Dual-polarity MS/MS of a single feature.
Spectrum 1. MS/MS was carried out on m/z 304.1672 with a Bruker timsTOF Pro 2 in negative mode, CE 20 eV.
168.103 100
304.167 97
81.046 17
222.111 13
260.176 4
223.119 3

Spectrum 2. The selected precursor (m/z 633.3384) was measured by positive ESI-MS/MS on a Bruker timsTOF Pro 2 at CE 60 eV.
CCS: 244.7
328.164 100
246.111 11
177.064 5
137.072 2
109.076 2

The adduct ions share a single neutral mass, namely 305.1745 from 304.1672 as [M-H]-, 305.1746 from 633.3384 as [2M+Na]+.
1. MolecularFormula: C16H23N3O3
2. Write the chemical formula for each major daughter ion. from the [M-H]- precursor, 260.176 C15H22N3O-; 223.119 C12H17NO3-; 222.111 C12H16NO3-; 168.103 C9H14NO2-; 81.046 C4H5N2-
3. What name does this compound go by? 1-[3-(4-methyl-1H-pyrazol-1-yl)propanoyl]-octahydro-1H-cyclopenta[b]pyridine-4-carboxylic acid
4. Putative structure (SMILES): Cc1cnn(CCC(=O)N2CCC(C(=O)O)C3CCCC32)c1
